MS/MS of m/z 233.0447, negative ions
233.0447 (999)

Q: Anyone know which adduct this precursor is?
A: [M-H]-
Q: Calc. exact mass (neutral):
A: 234.0528
Q: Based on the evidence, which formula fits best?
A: C12H10O5
Q: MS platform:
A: Orbitrap ID-X
Q: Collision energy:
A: NCE 20%
